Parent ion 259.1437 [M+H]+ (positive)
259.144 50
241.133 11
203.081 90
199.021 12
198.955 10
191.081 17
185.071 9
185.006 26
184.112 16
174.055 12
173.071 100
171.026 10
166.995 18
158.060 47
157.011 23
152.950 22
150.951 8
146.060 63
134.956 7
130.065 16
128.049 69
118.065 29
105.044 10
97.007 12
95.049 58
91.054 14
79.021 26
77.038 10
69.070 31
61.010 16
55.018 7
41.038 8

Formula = C15H18N2O2
Fragments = 203.081 C11H11N2O2+; 173.071 C10H9N2O+; 146.060 C9H8NO+; 128.049 C9H6N+; 95.049 C6H7O+
Groups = amide, benzene ring
Smiles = C=C(C)CCNC(=O)C1CC(c2ccccc2)=NO1
Instrument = Orbitrap ID-X
Collision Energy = merged NCE 20/30/60
